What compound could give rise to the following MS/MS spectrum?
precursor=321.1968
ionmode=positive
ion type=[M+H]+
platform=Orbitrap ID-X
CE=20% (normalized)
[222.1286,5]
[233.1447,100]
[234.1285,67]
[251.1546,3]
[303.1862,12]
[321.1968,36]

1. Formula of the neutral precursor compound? C18H25FN2O2
2. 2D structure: C1CCCC(=O)N1C(CNC(=O)C(C)C)Cc1cccc(F)c1
